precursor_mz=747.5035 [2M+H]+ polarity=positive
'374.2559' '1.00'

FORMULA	C20H31N5O2
FRAGMENTS	374.2559 C20H32N5O2+
INSTRUMENT	Bruker timsTOF Pro 2
COLLISION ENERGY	stepped 20/40/60 eV
CCS	277.3
